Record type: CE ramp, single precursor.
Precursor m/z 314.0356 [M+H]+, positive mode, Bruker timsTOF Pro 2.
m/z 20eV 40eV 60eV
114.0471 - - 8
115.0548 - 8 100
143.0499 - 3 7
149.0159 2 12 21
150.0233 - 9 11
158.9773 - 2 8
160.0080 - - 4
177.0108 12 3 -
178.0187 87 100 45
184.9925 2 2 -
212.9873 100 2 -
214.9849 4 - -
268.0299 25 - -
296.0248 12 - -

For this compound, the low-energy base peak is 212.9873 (C10H7Cl2O+) and the high-energy base peak is 115.0548 (C9H7+).
Question: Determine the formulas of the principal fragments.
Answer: 296.0248 C14H12Cl2NO2+, 268.0299 C13H12Cl2NO+, 212.9873 C10H7Cl2O+, 177.0108 C10H6ClO+, 150.0233 C9H7Cl+, 149.0159 C9H6Cl+, 115.0548 C9H7+
Question: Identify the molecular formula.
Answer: C14H13Cl2NO3
Question: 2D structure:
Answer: O=C(NC1(C(=O)O)CC1)C1CC1c1ccc(Cl)cc1Cl
